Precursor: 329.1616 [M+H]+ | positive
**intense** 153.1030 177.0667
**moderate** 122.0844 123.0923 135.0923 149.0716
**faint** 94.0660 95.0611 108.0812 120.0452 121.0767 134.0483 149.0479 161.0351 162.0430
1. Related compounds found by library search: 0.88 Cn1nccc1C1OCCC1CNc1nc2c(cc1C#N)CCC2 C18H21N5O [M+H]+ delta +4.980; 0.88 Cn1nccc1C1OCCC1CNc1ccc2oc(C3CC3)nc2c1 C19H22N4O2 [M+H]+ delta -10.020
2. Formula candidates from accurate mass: C17H20N4O3 (+2.4 ppm), C12H21ClN8O (+5.0 ppm), C12H20F4N4O2 (+6.4 ppm), C10H17FN10O2 (+7.1 ppm), C14H30ClO4P (-8.2 ppm); 44 CHNOPSFCl formulas within 10 ppm
3. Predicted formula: C17H20N4O3
4. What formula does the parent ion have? C17H21N4O3+
5. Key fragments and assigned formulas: 177.0667 C9H9N2O2+, 153.1030 C8H13N2O+, 149.0716 C8H9N2O+, 135.0923 C8H11N2+, 134.0483 C7H6N2O+, 123.0923 C7H11N2+, 122.0844 C7H10N2+
6. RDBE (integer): 10
7. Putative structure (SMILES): Cn1nccc1C1OCCC1CNc1cccc2c1oc(=O)n2C
8. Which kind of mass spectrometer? Bruker timsTOF Pro 2
9. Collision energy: 40 eV
10. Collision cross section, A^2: 169.8
